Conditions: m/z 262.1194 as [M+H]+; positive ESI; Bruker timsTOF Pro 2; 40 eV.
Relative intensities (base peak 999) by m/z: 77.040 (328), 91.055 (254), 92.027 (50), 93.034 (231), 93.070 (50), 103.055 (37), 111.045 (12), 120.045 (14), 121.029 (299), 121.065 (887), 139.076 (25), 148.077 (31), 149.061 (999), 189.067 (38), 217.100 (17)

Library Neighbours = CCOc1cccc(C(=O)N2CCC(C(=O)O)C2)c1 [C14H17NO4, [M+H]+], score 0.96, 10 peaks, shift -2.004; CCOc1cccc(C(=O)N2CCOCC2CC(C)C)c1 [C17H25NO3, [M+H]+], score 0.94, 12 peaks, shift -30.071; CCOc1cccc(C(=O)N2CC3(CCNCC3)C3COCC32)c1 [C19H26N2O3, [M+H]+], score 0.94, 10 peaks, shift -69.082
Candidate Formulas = C13H15N3O3 (+3.0 ppm), C11H20NO4P (-3.3 ppm), C10H19ClF3NO (+5.4 ppm), C13H18ClF2N (+9.7 ppm); 16 CHNOPSFCl formulas within 10 ppm
Formula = C13H15N3O3
Diagnostic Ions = 77.040 = phenyl
Smiles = CCOc1cccc(C(=O)Nc2nonc2CC)c1
